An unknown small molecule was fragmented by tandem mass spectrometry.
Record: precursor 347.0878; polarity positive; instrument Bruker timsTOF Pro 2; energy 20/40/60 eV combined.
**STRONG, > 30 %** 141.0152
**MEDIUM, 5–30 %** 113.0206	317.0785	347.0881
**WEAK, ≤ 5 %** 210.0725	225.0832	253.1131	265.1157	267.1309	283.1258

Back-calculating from [M+H]+, 347.0878 - 1.0073 yields a neutral mass of 346.0805 Da.
Formula: C14H16F2N2O4S, +1.8 ppm, RDBE 7 (one of 111 candidates at 10 ppm).
Proposed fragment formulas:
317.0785 C13H15F2N2O3S+, loss of formaldehyde (CH2O)
141.0152 C7H3F2O+, loss of C7H14N2O3S
113.0206 C6H3F2+, loss of C8H14N2O4S
Proposed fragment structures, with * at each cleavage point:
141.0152 *C(=O)c1c(F)cccc1F
113.0206 *c1c(F)cccc1F
The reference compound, O=C(c1c(F)cccc1F)N1CCN(S(=O)(=O)C2COC2)CC1, has the formula C14H16F2N2O4S.
